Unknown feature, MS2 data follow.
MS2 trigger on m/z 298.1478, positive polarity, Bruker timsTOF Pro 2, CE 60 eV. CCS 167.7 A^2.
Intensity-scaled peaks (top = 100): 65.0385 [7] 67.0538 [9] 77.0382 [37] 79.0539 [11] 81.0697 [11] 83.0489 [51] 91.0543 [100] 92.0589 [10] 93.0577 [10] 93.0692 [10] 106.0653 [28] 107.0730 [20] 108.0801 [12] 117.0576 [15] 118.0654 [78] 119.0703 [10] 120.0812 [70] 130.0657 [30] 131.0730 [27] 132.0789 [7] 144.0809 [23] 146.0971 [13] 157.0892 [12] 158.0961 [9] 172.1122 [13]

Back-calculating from [M+H]+, 298.1478 - 1.0073 yields a neutral mass of 297.1405 Da.
Got 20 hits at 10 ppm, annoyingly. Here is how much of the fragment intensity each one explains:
C15H23NO3S +2.2 ppm, 98%
C16H16FN5 +5.2 ppm, 97%
C15H20FNO4 +9.7 ppm, 98%
Coverage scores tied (C15H23NO3S, C15H20FNO4); formula set to C15H23NO3S (+2.2 ppm, RDBE 5).
Fragment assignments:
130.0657 C9H8N+, loss of C6H16O3S
120.0812 C8H10N+, loss of C7H14O3S
118.0654 C8H8N+, loss of C7H16O3S
106.0653 C7H8N+, loss of C8H16O3S
91.0543 C7H7+, loss of C8H17NO3S; benzyl/tropylium
83.0489 C5H7O+, loss of C10H17NO2S
77.0382 C6H5+, loss of C9H19NO3S; phenyl
Substructure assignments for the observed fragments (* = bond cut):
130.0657 *CCNc1ccccc1C*
91.0543 *Cc1ccccc1*
83.0489 *C1CCOCC1
77.0382 *c1ccccc1*
The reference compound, CS(=O)(=O)Cc1ccccc1NCCC1CCOCC1, has the formula C15H23NO3S.
